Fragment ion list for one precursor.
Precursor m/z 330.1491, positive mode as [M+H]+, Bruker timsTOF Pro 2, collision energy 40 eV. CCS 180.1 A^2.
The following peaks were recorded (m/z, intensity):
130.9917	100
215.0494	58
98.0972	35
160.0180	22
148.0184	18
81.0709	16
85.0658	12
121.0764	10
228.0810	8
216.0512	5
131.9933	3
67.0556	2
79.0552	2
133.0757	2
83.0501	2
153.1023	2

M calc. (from [M+H]+): 330.1491 - 1.0073 = 329.1418 Da
47 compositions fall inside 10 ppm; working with C14H23N3O4S (+2.7 ppm; RDBE 5).
Interpretation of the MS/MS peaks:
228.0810 C9H14N3O2S+, loss of C5H10O2
215.0494 C8H11N2O3S+, loss of C6H13NO
130.9917 C3H3N2O2S+, loss of C11H21NO2
121.0764 C7H9N2+, loss of C7H15NO4S
98.0972 C6H12N+, loss of C8H12N2O4S
85.0658 C5H9O+, loss of C9H15N3O3S
81.0709 C6H9+, loss of C8H15N3O4S
Product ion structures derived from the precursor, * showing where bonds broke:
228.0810 *C1CCCCC1NS(=O)(=O)c1cnn(*)c1
215.0494 *S(=O)(=O)c1cnn(C2CCOCC2)c1
130.9917 *n1cc(S(*)(=O)=O)cn1
98.0972 *NC1CCCCC1*
Taken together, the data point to O=S(=O)(NC1CCCCC1O)c1cnn(C2CCOCC2)c1 (C14H23N3O4S).
